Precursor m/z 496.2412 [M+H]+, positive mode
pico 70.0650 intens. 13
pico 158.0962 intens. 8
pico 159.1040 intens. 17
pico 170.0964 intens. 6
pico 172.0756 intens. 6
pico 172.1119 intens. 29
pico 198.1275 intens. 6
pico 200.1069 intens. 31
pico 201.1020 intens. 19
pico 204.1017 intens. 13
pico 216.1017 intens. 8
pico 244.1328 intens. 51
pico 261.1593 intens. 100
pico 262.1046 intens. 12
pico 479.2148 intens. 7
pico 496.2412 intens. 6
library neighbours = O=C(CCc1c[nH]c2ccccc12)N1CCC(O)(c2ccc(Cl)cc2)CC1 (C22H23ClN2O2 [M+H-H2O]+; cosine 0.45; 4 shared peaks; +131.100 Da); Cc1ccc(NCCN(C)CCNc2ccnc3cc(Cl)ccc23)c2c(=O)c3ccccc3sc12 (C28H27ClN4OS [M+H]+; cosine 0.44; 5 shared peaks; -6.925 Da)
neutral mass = 495.2345
formula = C25H32F3N3O4
class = Organoheterocyclic compounds > Indoles and derivatives > Indolecarboxylic acids and derivatives
smiles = CC(Cc1cc2c(c(C(N)=O)c1)N(CCCO)CC2)NCCOc1ccccc1OCC(F)(F)F
name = Silodosin
instrument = Orbitrap ID-X, MSn scans merged into one pseudo-MS2
collision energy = stepped or merged NCE 20/30/40/60
